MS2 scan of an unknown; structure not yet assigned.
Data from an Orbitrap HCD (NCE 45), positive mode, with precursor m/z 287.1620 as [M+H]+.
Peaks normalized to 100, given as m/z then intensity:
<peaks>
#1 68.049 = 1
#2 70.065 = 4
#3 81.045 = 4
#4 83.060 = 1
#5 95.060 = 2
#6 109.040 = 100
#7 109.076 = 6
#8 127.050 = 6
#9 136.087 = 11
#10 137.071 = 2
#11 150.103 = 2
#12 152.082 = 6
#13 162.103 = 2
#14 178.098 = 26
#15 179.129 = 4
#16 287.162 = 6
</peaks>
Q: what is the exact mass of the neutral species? 286.1542
Elemental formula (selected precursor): C14H19N6O+
How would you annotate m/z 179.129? C9H15N4+
State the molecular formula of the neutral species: C14H18N6O
Determine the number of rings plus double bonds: 9
Structure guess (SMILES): Cc1nccc(N2CCN(C(=O)c3cncn3C)CC2)n1
